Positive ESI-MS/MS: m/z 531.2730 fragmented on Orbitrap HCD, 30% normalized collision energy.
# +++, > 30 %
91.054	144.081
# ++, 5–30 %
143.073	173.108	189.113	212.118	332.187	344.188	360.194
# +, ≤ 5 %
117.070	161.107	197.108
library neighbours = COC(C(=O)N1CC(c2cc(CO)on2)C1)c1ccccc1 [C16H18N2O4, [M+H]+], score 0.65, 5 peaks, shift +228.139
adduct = [M+H]+
formula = C30H30N10
fragments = 360.194 C20H22N7+; 189.113 C10H13N4+; 91.054 C7H7+
diagnostic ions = 91.054 = benzyl/tropylium
smiles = c1ccc(Cn2cc(CN(Cc3cn(Cc4ccccc4)nn3)Cc3cn(Cc4ccccc4)nn3)nn2)cc1
